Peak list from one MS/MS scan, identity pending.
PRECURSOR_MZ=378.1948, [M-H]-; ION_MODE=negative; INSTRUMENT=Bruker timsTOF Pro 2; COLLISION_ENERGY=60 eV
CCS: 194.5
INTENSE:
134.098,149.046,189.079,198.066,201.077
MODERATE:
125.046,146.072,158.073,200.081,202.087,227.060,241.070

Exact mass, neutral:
379.2008
Deduce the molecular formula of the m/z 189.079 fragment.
C9H9N4O-
From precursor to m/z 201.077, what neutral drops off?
C11H15NO
Write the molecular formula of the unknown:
C21H25N5O2
Degree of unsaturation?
12
Top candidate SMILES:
CCc1cccc(C)c1NC(=O)CCc1c(C)nc2c(C(N)=O)cnn2c1C
